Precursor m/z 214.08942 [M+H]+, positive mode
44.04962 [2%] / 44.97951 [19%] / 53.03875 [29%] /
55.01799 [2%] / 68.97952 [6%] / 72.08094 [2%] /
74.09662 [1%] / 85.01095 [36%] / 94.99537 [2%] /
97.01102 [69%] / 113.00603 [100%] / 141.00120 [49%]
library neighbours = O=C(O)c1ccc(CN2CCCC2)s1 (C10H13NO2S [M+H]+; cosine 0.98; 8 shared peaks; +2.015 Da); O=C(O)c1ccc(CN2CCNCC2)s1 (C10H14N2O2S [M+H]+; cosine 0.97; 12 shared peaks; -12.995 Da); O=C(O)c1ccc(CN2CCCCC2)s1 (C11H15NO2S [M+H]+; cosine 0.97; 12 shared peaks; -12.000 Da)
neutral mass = 213.0823
candidate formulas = C10H15NO2S (-1.0 ppm), C8H9F2N5 (-2.2 ppm), C5H16ClN5S (+3.0 ppm), C7H13F2NO4 (+4.1 ppm)
formula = C10H15NO2S
fragments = 113.00603 C5H5OS+, 97.01102 C5H5S+, 85.01095 C4H5S+
smiles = CCN(CC)Cc1ccc(C(=O)O)s1
instrument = Orbitrap ID-X
collision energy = NCE 60
